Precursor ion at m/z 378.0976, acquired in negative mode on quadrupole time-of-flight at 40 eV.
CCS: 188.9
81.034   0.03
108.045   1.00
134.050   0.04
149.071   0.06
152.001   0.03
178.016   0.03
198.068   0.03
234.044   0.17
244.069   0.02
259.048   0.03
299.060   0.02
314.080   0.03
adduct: [M+HCOO]-
formula: C15H16ClN5O2
rdbe: 10
groups: alcohol, nitrile, pyridine, piperidine, aryl chloride
smiles: Cc1noc(CC2(O)CCCN(c3ccc(Cl)c(C#N)n3)C2)n1
